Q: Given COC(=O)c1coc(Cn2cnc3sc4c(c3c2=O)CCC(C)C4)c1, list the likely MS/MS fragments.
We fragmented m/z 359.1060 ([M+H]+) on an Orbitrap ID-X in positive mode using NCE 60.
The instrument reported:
(139.039 100%); (125.023 52%); (111.044 3%); (109.028 14%); (107.013 80%); (79.018 33%); (51.023 19%)
